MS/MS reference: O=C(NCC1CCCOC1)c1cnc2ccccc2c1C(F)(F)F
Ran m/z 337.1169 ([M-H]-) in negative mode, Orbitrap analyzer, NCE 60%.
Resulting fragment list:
#mz,Rel. Int.,assignment
68.9953,12,CF3-
126.0345,5,C9H4N-
146.0405,4,
156.0250,4,C10H3FN-
174.0356,4,
176.0312,31,C10H4F2N-
196.0374,100,C10H5F3N-
214.0480,8,
240.0273,3,
